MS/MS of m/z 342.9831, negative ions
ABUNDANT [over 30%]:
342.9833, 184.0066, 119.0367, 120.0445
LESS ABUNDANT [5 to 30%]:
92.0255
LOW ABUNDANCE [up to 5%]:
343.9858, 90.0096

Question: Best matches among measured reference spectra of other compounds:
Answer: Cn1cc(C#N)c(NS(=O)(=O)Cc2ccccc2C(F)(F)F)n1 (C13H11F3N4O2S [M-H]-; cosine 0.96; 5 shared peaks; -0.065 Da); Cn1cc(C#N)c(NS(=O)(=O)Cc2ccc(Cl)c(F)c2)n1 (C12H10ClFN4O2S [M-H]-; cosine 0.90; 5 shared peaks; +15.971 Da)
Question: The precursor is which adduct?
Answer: [M-H]-
Question: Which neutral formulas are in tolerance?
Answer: C12H10Cl2N4O2S (+0.7 ppm), C8H15Cl2FO7S (+1.2 ppm), C14H8Cl2F2N2O2 (-7.9 ppm), C10H3ClF2N6O4 (+9.1 ppm), C12H9ClN2O6S (+9.9 ppm); 132 CHNOPSFCl formulas within 10 ppm
Question: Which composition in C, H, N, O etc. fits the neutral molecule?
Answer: C12H10Cl2N4O2S
Question: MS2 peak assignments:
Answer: 119.0367 C5H3N4-; 92.0255 C4H2N3-; 90.0096 C4N3-
Question: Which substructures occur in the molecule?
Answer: nitrile, sulfonamide, benzene ring, pyrazole, aryl chloride
Question: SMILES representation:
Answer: c1(Cl)cc(Cl)ccc1CS(=O)(=O)Nc1nn(C)cc1C#N
Question: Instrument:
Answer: Bruker timsTOF Pro 2
Question: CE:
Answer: 20/40/60 eV combined
Question: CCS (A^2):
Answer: 173.9
